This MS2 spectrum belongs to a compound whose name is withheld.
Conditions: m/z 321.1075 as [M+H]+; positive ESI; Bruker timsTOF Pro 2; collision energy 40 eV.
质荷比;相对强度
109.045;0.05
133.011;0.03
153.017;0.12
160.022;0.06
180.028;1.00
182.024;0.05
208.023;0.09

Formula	C16H17FN2O2S
Groups	amide, benzene ring, thiazole, aryl fluoride
Smiles	Fc1ccccc1-c1csc(=O)n1CC(=O)NCC1CCC1
Name	N-(cyclobutylmethyl)-2-[4-(2-fluorophenyl)-2-oxo-2,3-dihydro-1,3-thiazol-3-yl]acetamide
